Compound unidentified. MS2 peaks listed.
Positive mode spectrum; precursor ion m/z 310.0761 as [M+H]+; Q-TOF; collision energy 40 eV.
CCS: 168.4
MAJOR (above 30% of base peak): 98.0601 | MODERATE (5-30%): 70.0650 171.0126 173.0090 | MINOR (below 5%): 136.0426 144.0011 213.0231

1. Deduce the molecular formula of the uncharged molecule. C14H13ClFN3O2
2. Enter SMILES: O=C1CCCC(Cc2nc(-c3cccc(Cl)c3F)no2)N1
